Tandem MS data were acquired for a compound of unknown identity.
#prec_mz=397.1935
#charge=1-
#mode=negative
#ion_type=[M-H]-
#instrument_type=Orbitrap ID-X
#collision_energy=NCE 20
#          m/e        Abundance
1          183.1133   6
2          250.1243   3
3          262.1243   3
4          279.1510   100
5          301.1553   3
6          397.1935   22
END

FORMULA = C23H27FN2O3
SMILES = CC(O)(CNC(=O)C1CCCN(C(=O)Cc2ccccc2)C1)c1ccc(F)cc1
